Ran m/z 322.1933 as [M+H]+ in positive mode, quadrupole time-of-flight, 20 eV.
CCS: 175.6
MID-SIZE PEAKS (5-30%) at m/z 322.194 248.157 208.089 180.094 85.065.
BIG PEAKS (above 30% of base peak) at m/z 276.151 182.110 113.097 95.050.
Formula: C17H24FN3O2
Smiles: c1cc(F)nc(N2CCN(C(=O)C3(OCC)CCCC3)CC2)c1
